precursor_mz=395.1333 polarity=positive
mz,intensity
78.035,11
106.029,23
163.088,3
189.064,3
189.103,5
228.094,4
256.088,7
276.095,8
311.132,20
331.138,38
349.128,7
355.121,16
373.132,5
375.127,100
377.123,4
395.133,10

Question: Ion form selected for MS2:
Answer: [M+H]+
Question: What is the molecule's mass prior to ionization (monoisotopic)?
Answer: 394.1253
Question: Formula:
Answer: C18H17F3N4O3
Question: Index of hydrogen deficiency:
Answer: 11
Question: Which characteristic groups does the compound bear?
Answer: carboxylic acid; amide; pyridine; trifluoromethyl
Question: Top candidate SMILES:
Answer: O=C(O)c1ccc(C(=O)N2CCCN(c3ccc(C(F)(F)F)cn3)CC2)cn1
Question: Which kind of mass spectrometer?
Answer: Bruker timsTOF Pro 2
Question: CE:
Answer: 20/40/60 eV combined
Question: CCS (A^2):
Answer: 186.9
